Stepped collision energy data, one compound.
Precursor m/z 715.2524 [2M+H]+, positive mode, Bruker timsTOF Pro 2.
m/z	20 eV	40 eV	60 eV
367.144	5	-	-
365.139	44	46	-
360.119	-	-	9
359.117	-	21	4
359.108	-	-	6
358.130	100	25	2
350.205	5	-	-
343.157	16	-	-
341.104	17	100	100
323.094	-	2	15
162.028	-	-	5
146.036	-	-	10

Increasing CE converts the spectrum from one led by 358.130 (C20H16N5O2+) to one led by 341.104 (C20H13N4O2+).
1. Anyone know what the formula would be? C20H15N5O2
2. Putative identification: N7-{[1,1'-biphenyl]-2-yl}pyrazolo[1,5-a]pyrimidine-3,7-dicarboxamide
3. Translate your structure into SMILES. NC(=O)c1cnn2c(C(=O)Nc3ccccc3-c3ccccc3)ccnc12
